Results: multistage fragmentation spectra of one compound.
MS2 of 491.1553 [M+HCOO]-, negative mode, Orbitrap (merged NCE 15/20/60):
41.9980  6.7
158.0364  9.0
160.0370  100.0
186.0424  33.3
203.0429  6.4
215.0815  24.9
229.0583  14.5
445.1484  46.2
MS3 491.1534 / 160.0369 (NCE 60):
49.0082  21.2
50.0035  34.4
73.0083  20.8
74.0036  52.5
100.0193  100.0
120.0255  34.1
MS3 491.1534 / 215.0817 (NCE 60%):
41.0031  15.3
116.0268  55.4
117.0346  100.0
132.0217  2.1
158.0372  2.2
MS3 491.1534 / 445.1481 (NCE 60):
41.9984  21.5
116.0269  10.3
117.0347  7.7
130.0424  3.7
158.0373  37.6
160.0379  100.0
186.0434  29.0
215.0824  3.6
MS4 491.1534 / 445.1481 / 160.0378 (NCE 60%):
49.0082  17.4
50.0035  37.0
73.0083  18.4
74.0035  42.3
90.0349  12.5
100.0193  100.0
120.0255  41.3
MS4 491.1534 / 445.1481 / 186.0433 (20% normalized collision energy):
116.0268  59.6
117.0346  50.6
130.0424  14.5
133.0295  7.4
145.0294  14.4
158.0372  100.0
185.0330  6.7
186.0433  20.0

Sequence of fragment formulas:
C23H22F3N4O5-, minus C11H11F3N2O3 gives C12H11N2O2-
C23H22F3N4O5-, minus CH2O2 gives C22H20F3N4O3-, minus C15H15N3O3 gives C7H5F3N-
C23H22F3N4O5-, minus CH2O2 gives C22H20F3N4O3-, minus C12H14F3N2O gives C10H6N2O2-
Best-fit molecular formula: C22H21F3N4O3
Annotation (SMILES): CCOc1ccc(-c2ccc(=O)n(CCNC(=O)Nc3ccc(C(F)(F)F)cc3)n2)cc1
